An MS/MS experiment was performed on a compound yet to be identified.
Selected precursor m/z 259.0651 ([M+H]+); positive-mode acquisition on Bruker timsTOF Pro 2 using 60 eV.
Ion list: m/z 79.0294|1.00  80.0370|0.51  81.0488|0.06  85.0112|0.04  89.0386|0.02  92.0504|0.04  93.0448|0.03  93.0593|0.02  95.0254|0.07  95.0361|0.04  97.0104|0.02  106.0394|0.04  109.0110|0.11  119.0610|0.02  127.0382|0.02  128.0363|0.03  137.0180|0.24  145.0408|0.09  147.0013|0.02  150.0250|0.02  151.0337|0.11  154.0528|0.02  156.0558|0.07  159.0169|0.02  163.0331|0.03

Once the [M+H]+ adduct is accounted for, M = 259.0651 - 1.0073 = 258.0578 Da.
Even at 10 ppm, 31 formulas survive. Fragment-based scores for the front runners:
C12H10N4OS +1.1 ppm, 98%
C9H11FN4O2S -3.3 ppm, 97%
C10H15N2O2PS -5.3 ppm, 94%
Best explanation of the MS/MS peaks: C12H10N4OS (+1.1 ppm, RDBE 10).
Product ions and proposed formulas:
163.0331 C8H7N2S+, loss of C4H4N2O
151.0337 C7H7N2S+, loss of C5H4N2O
137.0180 C6H5N2S+, loss of C6H6N2O
109.0110 C6H5S+, loss of C6H6N4O
106.0394 C5H4N3+, loss of C7H7NOS
80.0370 C4H4N2+, loss of C8H7N2OS
79.0294 C4H3N2+, loss of C8H8N2OS
Structural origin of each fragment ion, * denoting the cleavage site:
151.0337 *Nc1sc(C)c(C)c1C#N
109.0110 *c1sc(C)c(C)c1*
80.0370 *c1cnccn1
79.0294 *c1cnccn1
Solution: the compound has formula C12H10N4OS and SMILES Cc1sc(NC(=O)c2cnccn2)c(C#N)c1C.
